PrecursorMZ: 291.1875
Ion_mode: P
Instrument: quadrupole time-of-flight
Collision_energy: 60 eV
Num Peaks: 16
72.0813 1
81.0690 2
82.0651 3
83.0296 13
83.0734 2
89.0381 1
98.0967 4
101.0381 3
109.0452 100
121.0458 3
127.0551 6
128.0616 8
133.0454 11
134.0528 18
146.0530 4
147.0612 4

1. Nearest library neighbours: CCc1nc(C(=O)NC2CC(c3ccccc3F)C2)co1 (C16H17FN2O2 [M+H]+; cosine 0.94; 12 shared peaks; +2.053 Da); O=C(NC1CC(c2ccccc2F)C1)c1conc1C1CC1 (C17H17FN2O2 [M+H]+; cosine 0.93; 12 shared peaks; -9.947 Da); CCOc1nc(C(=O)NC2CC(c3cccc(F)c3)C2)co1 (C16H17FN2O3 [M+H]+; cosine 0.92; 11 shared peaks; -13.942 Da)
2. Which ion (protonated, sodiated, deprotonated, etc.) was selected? [M+H]+
3. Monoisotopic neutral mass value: 290.1794
4. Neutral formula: C17H23FN2O
5. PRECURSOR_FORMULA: C17H24FN2O+
6. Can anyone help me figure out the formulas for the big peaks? 147.0612 C10H8F+; 134.0528 C9H7F+; 133.0454 C9H6F+; 128.0616 C10H8+; 109.0452 C7H6F+
7. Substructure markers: 109.0452 = fluorobenzyl
8. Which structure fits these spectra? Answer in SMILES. CC1(C)NC(=O)CCC1NC1CC(c2cccc(F)c2)C1
